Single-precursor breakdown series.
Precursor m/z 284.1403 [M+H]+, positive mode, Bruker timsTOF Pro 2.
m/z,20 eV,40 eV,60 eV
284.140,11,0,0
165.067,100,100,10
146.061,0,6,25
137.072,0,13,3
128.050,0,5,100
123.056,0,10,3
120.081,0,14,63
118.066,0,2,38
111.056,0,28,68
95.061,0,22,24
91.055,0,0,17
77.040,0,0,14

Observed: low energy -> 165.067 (C8H9N2O2+) base peak; high energy -> 128.050 (C9H6N+) base peak.
- What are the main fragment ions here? 165.067 C8H9N2O2+, 146.061 C9H8NO+, 137.072 C7H9N2O+, 128.050 C9H6N+, 120.081 C8H10N+, 118.066 C8H8N+, 111.056 C5H7N2O+, 95.061 C5H7N2+
- Give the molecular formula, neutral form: C16H17N3O2
- Name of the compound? 3-(5-cyclopropyl-1,3,4-oxadiazol-2-yl)-1-(2,3-dihydro-1H-indol-1-yl)propan-1-one
- SMILES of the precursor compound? O=C(CCc1nnc(C2CC2)o1)N1CCc2ccccc21
